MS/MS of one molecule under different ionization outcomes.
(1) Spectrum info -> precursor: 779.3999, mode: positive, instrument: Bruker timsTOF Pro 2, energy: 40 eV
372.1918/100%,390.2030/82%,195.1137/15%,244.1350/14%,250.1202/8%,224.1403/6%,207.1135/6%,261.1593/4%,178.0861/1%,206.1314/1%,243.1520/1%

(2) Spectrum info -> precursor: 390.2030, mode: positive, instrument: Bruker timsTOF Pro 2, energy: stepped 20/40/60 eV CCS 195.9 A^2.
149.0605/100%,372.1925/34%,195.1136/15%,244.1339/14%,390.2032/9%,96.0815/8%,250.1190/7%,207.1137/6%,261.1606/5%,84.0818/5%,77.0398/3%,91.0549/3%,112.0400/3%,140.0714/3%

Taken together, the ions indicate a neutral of 389.1963 from 779.3999 as [2M+H]+, 389.1957 from 390.2030 as [M+H]+.
{"formula": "C20H27N3O5", "fragments": "from the [M+H]+ precursor, 372.1925 C20H26N3O4+; 244.1339 C15H18NO2+; 195.1136 C10H15N2O2+; 149.0605 C9H9O2+; 96.0815 C6H10N+", "smiles": "O=C1NCCC1C(=O)NCC1(O)CCN(C(=O)c2occ3c2CCCC3)CC1"}
